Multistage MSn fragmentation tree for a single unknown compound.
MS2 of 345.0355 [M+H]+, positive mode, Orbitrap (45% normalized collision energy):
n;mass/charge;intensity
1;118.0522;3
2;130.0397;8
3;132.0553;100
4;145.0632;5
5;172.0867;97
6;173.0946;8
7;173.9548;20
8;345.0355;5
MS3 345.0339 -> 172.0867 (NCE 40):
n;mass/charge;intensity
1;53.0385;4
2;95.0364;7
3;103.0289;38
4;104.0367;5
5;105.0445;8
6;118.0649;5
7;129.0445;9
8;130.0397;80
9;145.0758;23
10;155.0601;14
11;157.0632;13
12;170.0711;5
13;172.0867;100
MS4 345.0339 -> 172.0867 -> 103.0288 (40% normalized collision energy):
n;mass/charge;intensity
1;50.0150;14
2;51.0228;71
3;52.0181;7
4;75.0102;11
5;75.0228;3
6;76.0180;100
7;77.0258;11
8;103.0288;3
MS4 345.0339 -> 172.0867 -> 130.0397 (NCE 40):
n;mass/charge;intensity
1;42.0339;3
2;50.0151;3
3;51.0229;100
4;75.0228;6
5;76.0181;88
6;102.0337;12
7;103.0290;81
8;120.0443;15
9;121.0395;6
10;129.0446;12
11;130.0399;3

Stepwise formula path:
C15H14BrN4O+ -(C5H4BrNO)-> C10H10N3+ -(C4H7N)-> C6H3N2+
C15H14BrN4O+ -(C5H4BrNO)-> C10H10N3+ -(C3H6)-> C7H4N3+
1. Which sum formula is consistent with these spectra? C15H13BrN4O
2. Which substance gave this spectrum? 4-{3-[(3-bromopyridin-4-yl)oxy]pyrrolidin-1-yl}pyridine-2-carbonitrile
3. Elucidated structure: N#Cc1cc(N2CCC(Oc3ccncc3Br)C2)ccn1
